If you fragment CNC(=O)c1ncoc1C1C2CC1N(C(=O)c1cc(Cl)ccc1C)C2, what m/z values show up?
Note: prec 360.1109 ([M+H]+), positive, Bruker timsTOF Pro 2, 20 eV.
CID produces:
strong (>30%): 153.011 [C8H6ClO+]
medium (5-30%): 165.066 [C8H9N2O2+] 360.111 [C18H19ClN3O3+]
weak (<5%): 125.016 [C7H6Cl+] 151.087 [C8H11N2O+]
CCS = 175.2
